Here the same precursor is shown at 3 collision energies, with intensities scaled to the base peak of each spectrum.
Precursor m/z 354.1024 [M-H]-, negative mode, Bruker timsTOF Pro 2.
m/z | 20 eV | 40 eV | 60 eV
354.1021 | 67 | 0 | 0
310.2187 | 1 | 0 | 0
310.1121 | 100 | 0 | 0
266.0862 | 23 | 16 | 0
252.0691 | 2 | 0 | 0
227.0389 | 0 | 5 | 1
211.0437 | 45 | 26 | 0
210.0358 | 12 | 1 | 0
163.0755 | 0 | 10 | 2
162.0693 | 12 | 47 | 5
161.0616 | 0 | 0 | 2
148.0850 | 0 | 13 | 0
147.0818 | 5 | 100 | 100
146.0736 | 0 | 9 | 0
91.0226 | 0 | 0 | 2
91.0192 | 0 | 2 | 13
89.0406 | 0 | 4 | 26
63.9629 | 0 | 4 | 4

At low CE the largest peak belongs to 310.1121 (C15H20NO4S-); by high CE, 147.0818 (C10H11O-) is largest.
formula	C16H21NO6S
smiles	CC1OCCN(S(=O)(=O)c2cccc3c2OC(C)(C)C3)C1C(=O)O
